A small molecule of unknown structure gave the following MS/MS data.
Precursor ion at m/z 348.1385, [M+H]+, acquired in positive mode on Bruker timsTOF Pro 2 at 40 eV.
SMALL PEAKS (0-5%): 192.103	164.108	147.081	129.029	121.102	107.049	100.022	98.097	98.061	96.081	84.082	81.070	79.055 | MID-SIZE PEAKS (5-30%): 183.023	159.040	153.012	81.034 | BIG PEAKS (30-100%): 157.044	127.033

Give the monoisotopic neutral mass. 347.1304. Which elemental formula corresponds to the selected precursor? C17H22N3O3S+. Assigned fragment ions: 157.044 C6H9N2OS+; 153.012 C6H5N2OS+; 127.033 C5H7N2S+; 81.034 C5H5O+. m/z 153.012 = C6H5N2OS+. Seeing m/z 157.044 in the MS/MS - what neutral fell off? C11H13NO2. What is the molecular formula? C17H21N3O3S. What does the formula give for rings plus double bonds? 9. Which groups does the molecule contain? urea; furan; thiazole. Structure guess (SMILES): O=C(Nc1nc2c(s1)COCC2)N1CCCCCC1c1ccco1.
